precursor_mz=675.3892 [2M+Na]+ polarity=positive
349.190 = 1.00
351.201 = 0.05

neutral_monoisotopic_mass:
326.1994
Empirical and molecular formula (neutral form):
C20H26N2O2
Calculate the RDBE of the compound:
9
Which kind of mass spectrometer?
Bruker timsTOF Pro 2
CE:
60 eV
CCS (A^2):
252.8
